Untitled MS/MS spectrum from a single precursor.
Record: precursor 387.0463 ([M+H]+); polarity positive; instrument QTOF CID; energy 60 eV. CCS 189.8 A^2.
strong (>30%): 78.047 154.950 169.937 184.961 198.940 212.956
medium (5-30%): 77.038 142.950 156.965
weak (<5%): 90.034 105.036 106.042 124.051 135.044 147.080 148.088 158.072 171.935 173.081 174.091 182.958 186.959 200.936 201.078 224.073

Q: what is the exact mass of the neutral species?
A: 386.0378
Q: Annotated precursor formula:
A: C17H16BrN4O2+
Q: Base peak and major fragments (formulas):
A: 212.956 C8H6BrO2+, 198.940 C7H4BrO2+, 184.961 C7H6BrO+, 156.965 C6H6Br+, 154.950 C6H4Br+, 142.950 C5H4Br+, 78.047 C6H6+, 77.038 C6H5+
Q: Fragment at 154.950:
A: C6H4Br+
Q: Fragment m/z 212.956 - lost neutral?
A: C9H10N4
Q: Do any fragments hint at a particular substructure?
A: 135.044 = methylenedioxybenzyl or methoxybenzoyl, 77.038 = phenyl
Q: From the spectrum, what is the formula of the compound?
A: C17H15BrN4O2
Q: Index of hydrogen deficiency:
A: 12
Q: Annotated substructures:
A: amide, methoxy, benzene ring, aryl bromide
Q: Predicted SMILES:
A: COc1ccc(Br)c(C(=O)Nc2cccc(-c3n[nH]c(C)n3)c2)c1
